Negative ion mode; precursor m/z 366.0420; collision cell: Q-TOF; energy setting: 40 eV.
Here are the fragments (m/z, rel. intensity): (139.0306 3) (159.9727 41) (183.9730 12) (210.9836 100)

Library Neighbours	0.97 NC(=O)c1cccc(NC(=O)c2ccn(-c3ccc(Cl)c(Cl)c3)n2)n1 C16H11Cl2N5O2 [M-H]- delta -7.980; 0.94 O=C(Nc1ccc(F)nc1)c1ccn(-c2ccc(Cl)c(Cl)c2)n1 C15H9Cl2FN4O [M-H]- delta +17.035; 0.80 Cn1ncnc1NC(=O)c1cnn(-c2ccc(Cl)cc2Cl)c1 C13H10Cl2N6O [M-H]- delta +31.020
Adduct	[M-H]-
Formula	C16H15Cl2N3O3
Name	1-[1-(3,4-dichlorophenyl)-1H-pyrazole-3-carbonyl]-3-methylpyrrolidine-3-carboxylic acid
Smiles	CC1(C(=O)O)CCN(C(=O)c2ccn(-c3ccc(Cl)c(Cl)c3)n2)C1
